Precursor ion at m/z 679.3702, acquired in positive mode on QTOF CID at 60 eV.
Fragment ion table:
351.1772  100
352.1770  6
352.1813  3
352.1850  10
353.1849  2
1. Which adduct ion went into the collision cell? [2M+Na]+
2. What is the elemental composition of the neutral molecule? C18H24N4O2
3. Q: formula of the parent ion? C36H48N8NaO4+
4. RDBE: 9
